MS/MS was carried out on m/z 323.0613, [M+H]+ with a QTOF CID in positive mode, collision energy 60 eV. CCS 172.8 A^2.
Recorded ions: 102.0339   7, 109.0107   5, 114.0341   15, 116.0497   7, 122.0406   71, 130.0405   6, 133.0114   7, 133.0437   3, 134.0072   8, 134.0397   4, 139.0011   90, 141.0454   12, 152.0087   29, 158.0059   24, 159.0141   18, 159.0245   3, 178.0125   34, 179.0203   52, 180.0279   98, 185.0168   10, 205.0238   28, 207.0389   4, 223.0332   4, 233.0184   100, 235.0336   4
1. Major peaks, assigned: 233.0184 C11H6FN2OS+; 205.0238 C10H6FN2S+; 180.0279 C9H7FNS+; 178.0125 C9H5FNS+; 158.0059 C9H4NS+
2. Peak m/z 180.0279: C9H7FNS+
3. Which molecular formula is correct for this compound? C13H11FN4O3S
4. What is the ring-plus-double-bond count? 10
5. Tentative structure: s1c(C(=O)NC(C(N)=O)C(N)=O)cnc1-c1ccccc1F
6. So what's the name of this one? 2-{[2-(2-fluorophenyl)-1,3-thiazol-5-yl]formamido}propanediamide
